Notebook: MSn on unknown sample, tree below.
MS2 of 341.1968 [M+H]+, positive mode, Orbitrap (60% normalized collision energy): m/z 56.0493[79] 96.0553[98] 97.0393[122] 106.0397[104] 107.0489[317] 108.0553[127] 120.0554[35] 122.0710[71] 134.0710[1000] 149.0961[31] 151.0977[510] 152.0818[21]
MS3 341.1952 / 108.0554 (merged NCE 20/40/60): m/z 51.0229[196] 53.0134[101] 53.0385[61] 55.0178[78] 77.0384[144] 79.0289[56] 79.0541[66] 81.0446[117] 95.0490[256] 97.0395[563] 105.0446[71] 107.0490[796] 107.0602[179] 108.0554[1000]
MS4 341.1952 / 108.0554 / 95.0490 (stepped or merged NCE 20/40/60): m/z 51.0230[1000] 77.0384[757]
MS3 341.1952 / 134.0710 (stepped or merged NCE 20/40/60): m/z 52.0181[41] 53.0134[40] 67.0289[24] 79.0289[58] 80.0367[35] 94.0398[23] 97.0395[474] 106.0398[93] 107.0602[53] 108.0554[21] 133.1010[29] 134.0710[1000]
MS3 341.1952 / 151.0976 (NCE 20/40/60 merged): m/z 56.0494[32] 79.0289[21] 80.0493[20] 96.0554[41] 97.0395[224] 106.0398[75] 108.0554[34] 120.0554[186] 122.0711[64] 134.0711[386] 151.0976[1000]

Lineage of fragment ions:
C19H25N4O2+, minus C14H19NO2 gives C5H6N3+
C19H25N4O2+, minus C12H17NO2 gives C7H8N3+
C19H25N4O2+, minus C12H14O2 gives C7H11N4+
- Provide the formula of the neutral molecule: C19H24N4O2
- Tentative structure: CCCOc1ccc(CCC(=O)N2CC(Nc3ncccn3)C2)cc1
